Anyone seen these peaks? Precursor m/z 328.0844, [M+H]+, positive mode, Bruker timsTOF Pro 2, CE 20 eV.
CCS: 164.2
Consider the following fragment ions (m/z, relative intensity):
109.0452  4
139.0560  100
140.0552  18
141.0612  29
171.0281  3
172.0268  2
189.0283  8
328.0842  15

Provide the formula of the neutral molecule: C15H18FNO2S2
Note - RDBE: 7
Which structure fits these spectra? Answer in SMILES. COc1ccc(F)cc1CS(=O)Cc1csc(C(C)C)n1
